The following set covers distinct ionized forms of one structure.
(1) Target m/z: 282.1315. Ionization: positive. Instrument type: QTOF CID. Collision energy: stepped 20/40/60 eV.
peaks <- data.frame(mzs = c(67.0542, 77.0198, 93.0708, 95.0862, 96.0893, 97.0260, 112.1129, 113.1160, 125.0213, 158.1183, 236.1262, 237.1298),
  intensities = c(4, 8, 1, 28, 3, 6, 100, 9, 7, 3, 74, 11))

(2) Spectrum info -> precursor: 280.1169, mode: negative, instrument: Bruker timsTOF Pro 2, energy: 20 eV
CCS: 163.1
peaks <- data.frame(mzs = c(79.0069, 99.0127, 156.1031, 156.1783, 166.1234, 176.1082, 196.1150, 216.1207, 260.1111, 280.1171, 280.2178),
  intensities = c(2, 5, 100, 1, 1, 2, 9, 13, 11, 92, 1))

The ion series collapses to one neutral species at 281.1242 from 282.1315 as [M+H]+, 281.1242 from 280.1169 as [M-H]-.
FORMULA: C12H18F3NO3
FRAGMENTS: from the [M+H]+ precursor, 236.1262 C11H17F3NO+; 125.0213 C4H4F3O+; 112.1129 C7H14N+; 95.0862 C7H11+; 77.0198 C3H3F2+
SMILES: CC1CCC(NC(=O)CCC(F)(F)F)(C(=O)O)CC1
